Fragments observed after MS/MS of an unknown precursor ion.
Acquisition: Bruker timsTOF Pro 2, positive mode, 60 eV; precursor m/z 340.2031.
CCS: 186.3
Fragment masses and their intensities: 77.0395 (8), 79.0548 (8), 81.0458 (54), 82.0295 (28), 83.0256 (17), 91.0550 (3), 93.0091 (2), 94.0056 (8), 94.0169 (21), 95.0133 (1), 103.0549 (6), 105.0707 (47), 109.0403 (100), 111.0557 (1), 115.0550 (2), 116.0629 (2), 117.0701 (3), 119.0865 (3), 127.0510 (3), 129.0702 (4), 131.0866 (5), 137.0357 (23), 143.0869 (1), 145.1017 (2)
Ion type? [M+H]+
Formula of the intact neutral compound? C20H25N3O2
SMILES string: COc1ccc(C(=O)N2CCC(CCc3ccc(C)cc3)CC2)nn1
